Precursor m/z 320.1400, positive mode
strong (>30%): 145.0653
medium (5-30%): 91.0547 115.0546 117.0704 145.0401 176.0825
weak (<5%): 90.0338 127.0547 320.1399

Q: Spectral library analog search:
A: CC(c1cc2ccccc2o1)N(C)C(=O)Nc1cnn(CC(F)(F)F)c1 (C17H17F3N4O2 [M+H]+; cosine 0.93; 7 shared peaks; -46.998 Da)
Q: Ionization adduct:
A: [M+H]+
Q: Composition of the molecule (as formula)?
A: C19H17N3O2
Q: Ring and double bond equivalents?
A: 13
Q: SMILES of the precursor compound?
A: CC(c1cc2ccccc2o1)N(C)C(=O)c1n[nH]c2ccccc12
Q: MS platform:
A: Bruker timsTOF Pro 2
Q: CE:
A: 20/40/60 eV combined
Q: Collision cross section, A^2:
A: 254.1
